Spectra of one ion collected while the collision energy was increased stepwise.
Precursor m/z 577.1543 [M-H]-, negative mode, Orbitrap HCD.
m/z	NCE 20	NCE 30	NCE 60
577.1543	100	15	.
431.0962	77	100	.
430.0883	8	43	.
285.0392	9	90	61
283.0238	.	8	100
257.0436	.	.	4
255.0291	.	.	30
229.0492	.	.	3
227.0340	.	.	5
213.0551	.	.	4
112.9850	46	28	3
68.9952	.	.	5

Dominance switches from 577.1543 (C27H29O14-) to 283.0238 (C15H7O6-) across the collision energy range.
Composition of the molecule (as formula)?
C27H30O14
Biosynthetic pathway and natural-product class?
Shikimates and Phenylpropanoids / Flavonoids
Proposed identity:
Kaempferitrin
Best-matching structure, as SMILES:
CC1OC(Oc2cc(O)c3c(=O)c(OC4OC(C)C(O)C(O)C4O)c(-c4ccc(O)cc4)oc3c2)C(O)C(O)C1O
Known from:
Arabidopsis thaliana, Chenopodiastrum murale, Justicia spicigera, Humulus lupulus, among others
